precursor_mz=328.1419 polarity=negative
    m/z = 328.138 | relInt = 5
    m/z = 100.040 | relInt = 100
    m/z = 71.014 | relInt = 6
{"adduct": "[M-H]-", "candidate_formulas": "C16H19N5O3 (+1.2 ppm), C9H24FN7OS2 (+7.3 ppm), C13H23N5O3S (-9.1 ppm); 41 CHNOPSFCl formulas within 10 ppm", "formula": "C16H19N5O3", "precursor_ion": "C16H18N5O3-", "fragments": "100.040 C4H6NO2-, 71.014 C3H3O2-", "rdbe": "10", "smiles": "Cc1cc(C)n(-c2ccc(CNC(=O)N3CC(C(=O)O)C3)cn2)n1", "instrument": "Bruker timsTOF Pro 2", "collision_energy": "20/40/60 eV combined", "ccs": "200.2"}
